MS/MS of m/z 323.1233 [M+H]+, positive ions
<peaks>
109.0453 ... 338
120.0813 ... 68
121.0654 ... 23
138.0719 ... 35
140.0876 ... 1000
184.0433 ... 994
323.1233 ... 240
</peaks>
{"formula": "C16H19FN2O2S", "precursor_ion": "C16H20FN2O2S+", "smiles": "c1ccc(CN(C)C(C)c2ccc(S(N)(=O)=O)cc2)c(F)c1", "instrument": "Bruker timsTOF Pro 2", "collision_energy": "20 eV", "ccs": "177.1"}
